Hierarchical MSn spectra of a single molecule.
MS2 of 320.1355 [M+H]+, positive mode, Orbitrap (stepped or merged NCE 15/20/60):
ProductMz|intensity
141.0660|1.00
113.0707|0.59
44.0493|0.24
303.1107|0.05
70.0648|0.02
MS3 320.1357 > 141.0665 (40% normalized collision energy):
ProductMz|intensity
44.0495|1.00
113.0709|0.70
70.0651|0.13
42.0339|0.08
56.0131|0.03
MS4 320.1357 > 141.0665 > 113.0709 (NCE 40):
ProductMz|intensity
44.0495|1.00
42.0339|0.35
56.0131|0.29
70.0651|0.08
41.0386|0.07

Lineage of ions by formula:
C14H18N5O4+ -(C8H9N3O2)-> C6H9N2O2+ -(CO)-> C5H9N2O+
Question: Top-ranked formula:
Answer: C14H17N5O4
Question: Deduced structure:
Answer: NC(=O)NC(=O)c1cccc(NC(=O)CN2CCCNC2=O)c1
